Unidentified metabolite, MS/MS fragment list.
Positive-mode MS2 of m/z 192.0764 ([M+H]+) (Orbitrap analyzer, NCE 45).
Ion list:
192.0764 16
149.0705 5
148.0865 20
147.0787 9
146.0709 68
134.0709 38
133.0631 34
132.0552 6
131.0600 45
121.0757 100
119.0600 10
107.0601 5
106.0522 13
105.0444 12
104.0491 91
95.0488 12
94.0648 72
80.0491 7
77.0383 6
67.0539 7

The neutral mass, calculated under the [M+H]+ assumption, is 192.0764 - 1.0073 = 191.0691 Da.
One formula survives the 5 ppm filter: C9H9N3O2, -1.8 ppm off, RDBE 7.
Key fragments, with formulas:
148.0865 C8H10N3+, loss of carbon dioxide (CO2)
147.0787 C8H9N3+, loss of CHO2
146.0709 C8H8N3+, loss of formic acid (or H2O + CO) (CH2O2)
134.0709 C7H8N3+, loss of C2H2O2
133.0631 C7H7N3+, loss of C2H3O2
132.0552 C7H6N3+, loss of acetic acid (C2H4O2)
131.0600 C8H7N2+, loss of CH3NO2
All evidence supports C9H9N3O2 with the connectivity Cc1cnc2nn(CC(=O)O)cc2c1.
